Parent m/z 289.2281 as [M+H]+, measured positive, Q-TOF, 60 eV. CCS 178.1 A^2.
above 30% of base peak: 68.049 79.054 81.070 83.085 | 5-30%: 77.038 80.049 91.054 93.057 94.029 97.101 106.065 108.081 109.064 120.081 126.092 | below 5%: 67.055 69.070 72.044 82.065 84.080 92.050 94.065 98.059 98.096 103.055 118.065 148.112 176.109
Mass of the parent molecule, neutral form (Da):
288.2202
Parent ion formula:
C18H29N2O+
Major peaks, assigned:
83.085 C6H11+, 81.070 C6H9+, 80.049 C5H6N+, 79.054 C6H7+, 68.049 C4H6N+
Peak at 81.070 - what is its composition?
C6H9+
Lost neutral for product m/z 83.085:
C12H18N2O
Which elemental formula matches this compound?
C18H28N2O
What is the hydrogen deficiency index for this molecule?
6
Functional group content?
amide
Elucidated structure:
CC1CCCCC1NC(=O)C1CCC(n2cccc2)CC1
